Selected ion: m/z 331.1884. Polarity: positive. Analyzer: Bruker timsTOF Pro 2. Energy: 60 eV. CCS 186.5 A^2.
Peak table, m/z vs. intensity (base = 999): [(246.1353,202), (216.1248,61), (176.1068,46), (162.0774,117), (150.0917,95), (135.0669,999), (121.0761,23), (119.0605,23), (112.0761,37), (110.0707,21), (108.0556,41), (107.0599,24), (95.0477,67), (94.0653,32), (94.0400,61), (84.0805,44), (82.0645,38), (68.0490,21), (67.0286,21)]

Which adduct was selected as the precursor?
[M+H]+
For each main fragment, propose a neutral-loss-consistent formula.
246.1353 C12H16N5O+; 162.0774 C7H8N5+; 135.0669 C6H7N4+
The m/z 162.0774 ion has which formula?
C7H8N5+
Assigned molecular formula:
C16H22N6O2
Rings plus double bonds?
9
What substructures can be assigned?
amide; alcohol; aniline nitrogen; piperidine
Putative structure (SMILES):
Cc1nc2ccc(N3CCC(C(O)C(=O)NC4CC4)CC3)nn2n1
